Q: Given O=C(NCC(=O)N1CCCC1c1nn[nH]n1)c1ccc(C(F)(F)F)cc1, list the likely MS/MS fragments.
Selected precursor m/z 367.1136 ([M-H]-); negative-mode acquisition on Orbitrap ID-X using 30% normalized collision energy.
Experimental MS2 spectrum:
138.078:100[C5H8N5-] 184.037:20[C9H5F3N-] 228.027:59 297.085:47[C14H12F3N2O2-] 324.095:20 367.113:43[C15H14F3N6O2-]
